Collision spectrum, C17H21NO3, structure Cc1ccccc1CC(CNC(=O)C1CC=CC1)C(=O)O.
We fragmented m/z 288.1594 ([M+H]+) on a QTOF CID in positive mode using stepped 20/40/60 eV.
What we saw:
mz,intensity
67.0549,18
91.0550,34
105.0704,10
112.0764,25
115.0551,8
116.0628,16
129.0703,8
131.0865,51
147.0816,25
159.0813,100
176.1080,27
270.1489,10
